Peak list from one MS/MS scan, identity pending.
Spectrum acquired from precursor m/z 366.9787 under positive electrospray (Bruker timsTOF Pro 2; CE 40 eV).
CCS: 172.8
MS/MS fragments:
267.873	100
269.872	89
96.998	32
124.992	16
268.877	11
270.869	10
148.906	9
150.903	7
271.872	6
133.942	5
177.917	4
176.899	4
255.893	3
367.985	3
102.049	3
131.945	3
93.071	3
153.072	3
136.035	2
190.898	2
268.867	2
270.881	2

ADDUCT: [M+H]+
NEUTRAL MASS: 365.9707
PRECURSOR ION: C11H16BrN2O3S2+
FRAGMENTS: 267.873 C5H3BrNO3S2+
FORMULA: C11H15BrN2O3S2
RDBE: 5
GROUPS: amide, sulfonamide, thiophene, aryl bromide
SMILES: C=C(C)CN(CC)C(=O)c1cc(S(N)(=O)=O)c(Br)s1
